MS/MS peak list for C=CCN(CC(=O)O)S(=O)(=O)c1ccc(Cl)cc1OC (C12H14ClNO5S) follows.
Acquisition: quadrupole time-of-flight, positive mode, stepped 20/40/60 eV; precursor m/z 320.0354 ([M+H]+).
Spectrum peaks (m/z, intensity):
204.9731 100
110.9997 55
274.0302 35
125.9871 18
157.0057 16
77.0393 13
113.0150 7
233.9990 7
93.0338 7
129.0096 6
75.0244 6
143.0262 5
CCS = 185.9
